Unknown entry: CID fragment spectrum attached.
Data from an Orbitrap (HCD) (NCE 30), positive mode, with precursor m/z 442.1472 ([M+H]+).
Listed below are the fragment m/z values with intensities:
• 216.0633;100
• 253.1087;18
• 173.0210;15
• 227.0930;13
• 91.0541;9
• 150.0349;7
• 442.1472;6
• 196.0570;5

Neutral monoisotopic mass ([M+H]+): 442.1472 - 1.0073 = 441.1399 Da
Elemental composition C22H18F3N5O2 (-3.0 ppm, RDBE 15), picked from 106 formulas within 5 ppm.
Going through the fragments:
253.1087 C14H13N4O+, loss of C8H6F3NO
227.0930 C12H11N4O+, loss of C10H8F3NO
216.0633 C10H9F3NO+, loss of C12H10N4O
196.0570 C10H8F2NO+, loss of C12H11FN4O
173.0210 C8H4F3O+, loss of C14H15N5O
150.0349 C8H5FNO+, loss of C14H14F2N4O
91.0541 C7H7+, loss of C15H12F3N5O2; benzyl/tropylium
Substructure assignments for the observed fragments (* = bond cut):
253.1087 *CCn1ncc2c(=O)n(Cc3ccccc3)cnc21
227.0930 *n1ncc2c(=O)n(Cc3ccccc3)cnc21
216.0633 *CCNC(=O)c1ccccc1C(F)(F)F
173.0210 *C(=O)c1ccccc1C(F)(F)F
Assigned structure c1ccccc1Cn1cnc2c(cnn2CCNC(=O)c2ccccc2C(F)(F)F)c1=O; molecular formula C22H18F3N5O2.
